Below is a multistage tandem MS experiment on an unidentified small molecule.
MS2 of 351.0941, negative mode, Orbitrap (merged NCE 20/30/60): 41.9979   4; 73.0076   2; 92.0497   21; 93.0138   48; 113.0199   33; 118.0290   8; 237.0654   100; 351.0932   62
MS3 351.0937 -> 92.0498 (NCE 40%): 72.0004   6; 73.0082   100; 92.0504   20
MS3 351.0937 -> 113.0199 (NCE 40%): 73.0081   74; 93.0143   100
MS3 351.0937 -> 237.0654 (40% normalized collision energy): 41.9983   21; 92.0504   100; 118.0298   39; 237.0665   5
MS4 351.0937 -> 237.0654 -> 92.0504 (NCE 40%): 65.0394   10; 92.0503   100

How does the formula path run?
C20H13F2N2O2- -(C14H7F2NO2)-> C6H6N-
C20H13F2N2O2- -(C14H10N2O2)-> C6H3F2-
C20H13F2N2O2- -(C6H4F2)-> C14H9N2O2- -(C8H3NO2)-> C6H6N-
1. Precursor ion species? [M-H]-
2. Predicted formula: C20H14F2N2O2
3. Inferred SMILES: O=C(Nc1ccccc1)c1ccc(NC(=O)c2cc(F)ccc2F)cc1
